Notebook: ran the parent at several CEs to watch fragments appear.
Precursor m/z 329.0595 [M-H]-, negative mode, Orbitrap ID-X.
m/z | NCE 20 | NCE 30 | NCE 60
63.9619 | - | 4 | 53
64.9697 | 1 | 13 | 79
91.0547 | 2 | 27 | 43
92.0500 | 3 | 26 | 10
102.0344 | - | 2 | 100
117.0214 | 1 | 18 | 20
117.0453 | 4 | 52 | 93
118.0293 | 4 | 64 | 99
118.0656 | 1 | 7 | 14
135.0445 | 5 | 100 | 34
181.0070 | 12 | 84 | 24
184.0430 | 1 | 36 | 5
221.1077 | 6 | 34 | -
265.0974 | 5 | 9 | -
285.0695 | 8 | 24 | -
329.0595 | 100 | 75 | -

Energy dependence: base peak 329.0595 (C16H13N2O4S-) at low CE -> 102.0344 (C7H4N-) at high CE.
Question: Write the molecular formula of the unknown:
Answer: C16H14N2O4S
Question: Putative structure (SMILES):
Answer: c1ccc(S(=O)(=O)NCCc2cccc(C(=O)O)c2)c(C#N)c1
